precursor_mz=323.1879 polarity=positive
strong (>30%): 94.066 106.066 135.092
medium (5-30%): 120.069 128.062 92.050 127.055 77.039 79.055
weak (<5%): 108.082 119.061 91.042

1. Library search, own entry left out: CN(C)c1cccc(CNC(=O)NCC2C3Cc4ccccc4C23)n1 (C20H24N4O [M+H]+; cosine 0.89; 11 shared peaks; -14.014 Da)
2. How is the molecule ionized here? [M+H]+
3. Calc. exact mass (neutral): 322.1794
4. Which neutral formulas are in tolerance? C15H30O5S (-2.4 ppm), C11H24ClFN8 (+3.0 ppm), C19H22N4O (+3.9 ppm), C11H26N6O3S (+5.9 ppm); 23 CHNOPSFCl formulas within 10 ppm
5. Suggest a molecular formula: C19H22N4O
6. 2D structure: CN(C)c1cccc(CNC(=O)NC2C3Cc4ccccc4C32)n1
7. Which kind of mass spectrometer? Bruker timsTOF Pro 2
8. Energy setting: 60 eV
9. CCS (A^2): 183.1
